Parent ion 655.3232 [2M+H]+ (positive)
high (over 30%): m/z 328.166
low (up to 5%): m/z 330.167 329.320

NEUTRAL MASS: 327.1583
FORMULA: C18H21N3O3
FRAGMENTS: 328.166 C18H22N3O3+
INSTRUMENT: Bruker timsTOF Pro 2
COLLISION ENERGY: 40 eV
CCS: 266.6
